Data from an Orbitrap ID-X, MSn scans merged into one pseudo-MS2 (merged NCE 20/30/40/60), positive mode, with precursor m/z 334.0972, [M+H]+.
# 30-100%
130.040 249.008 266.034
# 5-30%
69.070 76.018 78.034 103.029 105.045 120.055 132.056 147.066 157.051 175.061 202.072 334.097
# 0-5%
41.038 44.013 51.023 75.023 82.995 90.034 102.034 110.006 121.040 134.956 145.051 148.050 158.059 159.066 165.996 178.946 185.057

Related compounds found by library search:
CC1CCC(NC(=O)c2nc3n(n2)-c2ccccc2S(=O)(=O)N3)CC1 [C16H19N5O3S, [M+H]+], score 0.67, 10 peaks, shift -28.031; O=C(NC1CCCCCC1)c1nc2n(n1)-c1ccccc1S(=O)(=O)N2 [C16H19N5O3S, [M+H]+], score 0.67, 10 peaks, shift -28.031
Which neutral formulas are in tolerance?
C13H23Cl2F2NS (+0.9 ppm), C14H15N5O3S (+1.1 ppm), C11H22ClFNO5P (-2.7 ppm), C11H13F2N5O5 (+4.3 ppm); 37 CHNOPSFCl formulas within 5 ppm
Neutral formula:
C14H15N5O3S
MS2 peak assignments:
266.034 C9H8N5O3S+; 249.008 C9H5N4O3S+; 157.051 C8H5N4+; 76.018 C5H2N+; 69.070 C5H9+
Connectivity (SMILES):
C(=O)(NC1(C)CCC1)c1ccc2c(c1)S(=O)(=O)Nc1ncnn1-2
